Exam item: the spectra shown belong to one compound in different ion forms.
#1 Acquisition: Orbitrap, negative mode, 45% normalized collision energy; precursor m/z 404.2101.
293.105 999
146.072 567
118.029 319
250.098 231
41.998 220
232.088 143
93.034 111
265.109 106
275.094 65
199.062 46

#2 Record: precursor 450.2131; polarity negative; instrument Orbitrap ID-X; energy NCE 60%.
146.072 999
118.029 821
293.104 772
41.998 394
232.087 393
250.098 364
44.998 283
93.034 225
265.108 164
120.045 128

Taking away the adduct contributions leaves 405.2174 from 404.2101 as [M-H]-; 405.2149 from 450.2131 as [M+HCOO]-.
So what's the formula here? C23H27N5O2. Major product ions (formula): from the [M-H]- precursor, 293.105 C16H13N4O2-; 250.098 C15H12N3O-; 146.072 C8H8N3-; 118.029 C7H4NO-; 41.998 CNO-. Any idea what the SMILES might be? Cc1cc(C(=O)NC2CC3(CCN(C)CC3)Oc3ccccc32)c2c(C)[nH]nc2n1.
